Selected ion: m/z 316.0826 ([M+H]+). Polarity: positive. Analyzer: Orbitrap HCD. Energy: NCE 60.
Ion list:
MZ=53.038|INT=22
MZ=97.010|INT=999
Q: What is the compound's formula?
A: C17H17NOS2
Q: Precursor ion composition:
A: C17H18NOS2+
Q: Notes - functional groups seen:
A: secondary amine; benzene ring; thiophene
Q: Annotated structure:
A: c1csc(CNCc2ccc(OCc3cccs3)cc2)c1
Q: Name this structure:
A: N-[4-(2-thienylmethoxy)benzyl]-N-(2-thienylmethyl)amine
